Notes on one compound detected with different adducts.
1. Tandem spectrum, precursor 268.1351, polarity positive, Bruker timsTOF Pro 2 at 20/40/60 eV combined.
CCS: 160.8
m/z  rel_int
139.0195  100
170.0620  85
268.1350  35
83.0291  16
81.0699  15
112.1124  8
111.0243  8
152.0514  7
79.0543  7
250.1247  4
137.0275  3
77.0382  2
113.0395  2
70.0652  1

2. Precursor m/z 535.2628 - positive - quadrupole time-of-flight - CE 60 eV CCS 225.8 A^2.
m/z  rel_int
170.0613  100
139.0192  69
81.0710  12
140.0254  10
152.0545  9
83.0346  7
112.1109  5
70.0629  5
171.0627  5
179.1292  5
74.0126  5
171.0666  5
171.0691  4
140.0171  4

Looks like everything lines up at 267.1278 from 268.1351 as [M+H]+; 267.1278 from 535.2628 as [2M+H]+ neutral.
{"formula": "C14H18FNO3", "fragments": "from the [M+H]+ precursor, 170.0620 C8H9FNO2+, 139.0195 C7H4FO2+, 112.1124 C7H14N+, 83.0291 C5H4F+, 81.0699 C6H9+", "smiles": "CN(C(=O)c1ccc(O)cc1F)C1CCC(O)CC1", "name": "2-fluoro-4-hydroxy-N-methyl-N-[(1r,4r)-4-hydroxycyclohexyl]benzamide"}
